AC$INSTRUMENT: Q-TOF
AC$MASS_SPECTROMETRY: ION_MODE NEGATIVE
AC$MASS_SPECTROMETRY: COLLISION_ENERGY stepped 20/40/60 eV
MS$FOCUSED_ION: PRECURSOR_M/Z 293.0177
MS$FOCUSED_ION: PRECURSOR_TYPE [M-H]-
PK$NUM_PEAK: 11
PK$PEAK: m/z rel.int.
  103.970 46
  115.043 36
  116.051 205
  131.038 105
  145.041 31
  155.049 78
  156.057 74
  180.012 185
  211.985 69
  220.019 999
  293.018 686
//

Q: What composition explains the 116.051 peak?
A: C8H6N-
Q: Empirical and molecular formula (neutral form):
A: C11H10N4O2S2
Q: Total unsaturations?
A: 9
Q: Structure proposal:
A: Cc1nnc(NS(=O)(=O)c2ccc(CC#N)cc2)s1
